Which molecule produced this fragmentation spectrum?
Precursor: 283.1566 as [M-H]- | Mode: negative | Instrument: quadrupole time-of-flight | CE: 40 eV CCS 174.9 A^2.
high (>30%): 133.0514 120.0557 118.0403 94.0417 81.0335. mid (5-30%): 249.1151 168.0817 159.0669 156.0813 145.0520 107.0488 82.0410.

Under [M-H]-, neutral M equals 283.1566 + 1.0073 = 284.1639 Da.
formula_candidates=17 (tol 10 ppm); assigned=C16H20N4O; error=+0.6 ppm; rdbe=9
Sub-formulas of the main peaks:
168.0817 C12H10N-, loss of C4H9N3O
156.0813 C11H10N-, loss of C5H9N3O
133.0514 C6H5N4-, loss of C10H14O
120.0557 C6H6N3-, loss of C10H13NO
118.0403 C6H4N3-, loss of C10H15NO
107.0488 C7H7O-, loss of C9H12N4
94.0417 C4H4N3-, loss of C12H15NO
82.0410 C3H4N3-, loss of C13H15NO
81.0335 C5H5O-, loss of C11H14N4
Structural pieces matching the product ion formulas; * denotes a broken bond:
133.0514 *C1CC(c2ncn[nH]2)N(*)C1
94.0417 *CC(*)c1ncn[nH]1
82.0410 *C(*)c1ncn[nH]1
It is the C16H20N4O compound drawn as [nH]1ncnc1C1CC(OC)CN1CC=Cc1ccccc1.
Note: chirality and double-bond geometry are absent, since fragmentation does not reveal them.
